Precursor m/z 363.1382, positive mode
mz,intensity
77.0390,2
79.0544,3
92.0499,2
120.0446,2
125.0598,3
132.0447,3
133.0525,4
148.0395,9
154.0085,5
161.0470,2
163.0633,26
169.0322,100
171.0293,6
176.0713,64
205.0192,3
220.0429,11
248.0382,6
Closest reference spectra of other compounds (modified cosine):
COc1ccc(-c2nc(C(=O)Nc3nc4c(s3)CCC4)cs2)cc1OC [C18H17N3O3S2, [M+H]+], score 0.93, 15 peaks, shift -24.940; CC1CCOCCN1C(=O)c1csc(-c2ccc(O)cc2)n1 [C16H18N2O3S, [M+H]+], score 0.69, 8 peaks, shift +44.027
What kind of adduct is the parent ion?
[M+H]+
Calculate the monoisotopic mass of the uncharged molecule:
362.1300
Which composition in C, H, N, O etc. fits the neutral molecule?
C18H22N2O4S
Label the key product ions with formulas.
248.0382 C12H10NO3S+, 220.0429 C11H10NO2S+, 125.0598 C7H9O2+
Which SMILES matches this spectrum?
COc1ccc(-c2nc(C(=O)NCC3(C)CCCO3)cs2)cc1OC
Assigned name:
2-(3,4-dimethoxyphenyl)-N-[(2-methyloxolan-2-yl)methyl]-1,3-thiazole-4-carboxamide
Instrument:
Bruker timsTOF Pro 2
Collision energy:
60 eV
Collision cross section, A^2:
192.2
